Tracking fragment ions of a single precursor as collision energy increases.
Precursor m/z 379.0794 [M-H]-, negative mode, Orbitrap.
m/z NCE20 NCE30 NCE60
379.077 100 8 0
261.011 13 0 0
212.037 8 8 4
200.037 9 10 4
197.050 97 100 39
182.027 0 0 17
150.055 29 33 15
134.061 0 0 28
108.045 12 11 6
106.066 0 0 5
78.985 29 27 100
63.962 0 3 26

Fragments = 182.027 C8H8NO2S-, 78.985 CH3O2S-, 63.962 O2S-
Formula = C17H20N2O4S2
Smiles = Cc1ccc(S(=O)(=O)N2CCc3ccccc32)c(C)c1NS(C)(=O)=O
